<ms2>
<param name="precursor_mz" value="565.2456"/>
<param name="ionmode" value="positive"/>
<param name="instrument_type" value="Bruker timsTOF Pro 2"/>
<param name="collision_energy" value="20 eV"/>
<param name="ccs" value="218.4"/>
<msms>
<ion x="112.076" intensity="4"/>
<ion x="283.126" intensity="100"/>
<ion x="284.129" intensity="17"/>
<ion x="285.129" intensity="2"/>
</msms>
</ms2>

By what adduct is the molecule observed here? [2M+H]+. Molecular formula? C14H16F2N2O2. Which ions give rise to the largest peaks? 112.076 C6H10NO+. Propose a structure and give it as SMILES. O=C1CC(NC(=O)Cc2cccc(F)c2F)CCN1C.
